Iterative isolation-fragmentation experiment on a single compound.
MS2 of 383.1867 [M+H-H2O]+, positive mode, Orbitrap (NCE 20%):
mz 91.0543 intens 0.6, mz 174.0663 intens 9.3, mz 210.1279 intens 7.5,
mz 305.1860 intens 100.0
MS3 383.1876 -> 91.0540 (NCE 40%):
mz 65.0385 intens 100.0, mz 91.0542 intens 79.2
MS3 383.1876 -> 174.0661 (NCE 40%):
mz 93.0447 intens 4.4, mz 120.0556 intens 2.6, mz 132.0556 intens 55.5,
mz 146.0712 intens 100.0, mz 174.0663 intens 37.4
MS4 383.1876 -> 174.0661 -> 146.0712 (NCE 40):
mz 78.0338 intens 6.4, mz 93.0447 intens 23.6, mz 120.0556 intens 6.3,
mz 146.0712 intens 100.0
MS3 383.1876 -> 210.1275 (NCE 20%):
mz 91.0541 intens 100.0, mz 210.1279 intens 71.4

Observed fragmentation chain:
C24H23N4O+ -(C17H16N4O)-> C7H7+
C24H23N4O+ -(C15H15N)-> C9H8N3O+ -(CO)-> C8H8N3+
C24H23N4O+ -(C9H7N3O)-> C15H16N+
Chemical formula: C24H24N4O2
Q: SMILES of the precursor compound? O=C(CCc1nc2ncccc2[nH]1)N(Cc1ccccc1)CC(O)c1ccccc1
